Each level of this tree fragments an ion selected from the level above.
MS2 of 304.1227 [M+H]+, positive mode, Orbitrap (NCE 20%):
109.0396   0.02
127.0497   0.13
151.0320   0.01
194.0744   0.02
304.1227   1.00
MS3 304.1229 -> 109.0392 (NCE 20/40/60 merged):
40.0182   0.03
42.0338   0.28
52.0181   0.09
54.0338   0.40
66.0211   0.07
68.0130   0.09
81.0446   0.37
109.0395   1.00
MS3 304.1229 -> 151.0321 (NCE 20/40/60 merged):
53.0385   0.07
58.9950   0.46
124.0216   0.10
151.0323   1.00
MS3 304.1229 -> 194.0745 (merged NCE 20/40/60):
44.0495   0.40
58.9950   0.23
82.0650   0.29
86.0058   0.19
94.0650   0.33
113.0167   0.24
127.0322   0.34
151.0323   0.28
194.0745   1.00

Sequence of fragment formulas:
C14H18N5OS+ -(C9H13N3S)-> C5H5N2O+
C14H18N5OS+ -(C7H11N3O)-> C7H7N2S+
C14H18N5OS+ -(C5H6N2O)-> C9H12N3S+
Formula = C14H17N5OS
Smiles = Cn1cnc(C(=O)N2CC3CN(c4nccs4)CC3C2)c1
